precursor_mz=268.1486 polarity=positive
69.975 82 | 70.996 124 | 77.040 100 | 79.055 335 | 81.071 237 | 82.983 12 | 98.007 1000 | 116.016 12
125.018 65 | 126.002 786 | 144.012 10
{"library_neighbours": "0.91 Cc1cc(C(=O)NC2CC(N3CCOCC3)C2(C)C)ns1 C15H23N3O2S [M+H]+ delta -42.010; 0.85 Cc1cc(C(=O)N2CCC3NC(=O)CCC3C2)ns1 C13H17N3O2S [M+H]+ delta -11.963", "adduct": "[M+H]+", "formula": "C13H21N3OS", "fragments": "126.002 C5H4NOS+; 98.007 C4H4NS+; 81.071 C6H9+; 79.055 C6H7+; 77.040 C6H5+", "smiles": "C(=O)(NC1CCC(N(C)C)CC1)c1cc(C)sn1", "instrument": "Bruker timsTOF Pro 2", "collision_energy": "60 eV", "ccs": "173.1"}
